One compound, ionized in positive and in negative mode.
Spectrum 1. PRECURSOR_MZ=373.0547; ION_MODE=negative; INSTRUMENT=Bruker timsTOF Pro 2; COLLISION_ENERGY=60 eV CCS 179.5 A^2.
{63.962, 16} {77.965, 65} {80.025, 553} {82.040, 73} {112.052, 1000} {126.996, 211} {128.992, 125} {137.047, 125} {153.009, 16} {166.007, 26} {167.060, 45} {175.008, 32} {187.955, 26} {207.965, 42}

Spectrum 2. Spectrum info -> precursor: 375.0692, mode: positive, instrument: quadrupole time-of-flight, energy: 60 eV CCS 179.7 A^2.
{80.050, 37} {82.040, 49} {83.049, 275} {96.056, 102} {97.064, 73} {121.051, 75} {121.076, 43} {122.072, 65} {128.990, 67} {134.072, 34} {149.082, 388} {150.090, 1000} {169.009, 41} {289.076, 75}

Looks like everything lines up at 374.0620 from 373.0547 as [M-H]-; 374.0619 from 375.0692 as [M+H]+ neutral.
Assigned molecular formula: C14H16ClFN4O3S. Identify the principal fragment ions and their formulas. from the [M+H]+ precursor, 149.082 C7H9N4+; 128.990 C6H3ClF+; 122.072 C6H8N3+; 121.051 C5H5N4+; 96.056 C4H6N3+. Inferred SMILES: COCc1nc2n(n1)CCCC2NS(=O)(=O)c1cccc(Cl)c1F.
